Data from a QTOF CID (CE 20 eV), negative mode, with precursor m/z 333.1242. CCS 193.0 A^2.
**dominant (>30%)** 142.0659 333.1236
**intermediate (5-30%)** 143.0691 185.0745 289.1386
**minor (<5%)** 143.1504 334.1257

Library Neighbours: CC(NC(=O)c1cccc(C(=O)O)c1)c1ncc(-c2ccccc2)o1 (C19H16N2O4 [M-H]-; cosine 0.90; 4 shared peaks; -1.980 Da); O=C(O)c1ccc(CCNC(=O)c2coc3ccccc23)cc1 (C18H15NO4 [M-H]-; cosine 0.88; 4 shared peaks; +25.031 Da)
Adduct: [M-H]-
Neutral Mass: 334.1317
Formula: C20H18N2O3
Fragments: 289.1386 C19H17N2O-; 185.0745 C11H9N2O-
Smiles: N#Cc1ccc(C2C(C(=O)O)CC(=O)N2CCc2ccccc2)cc1
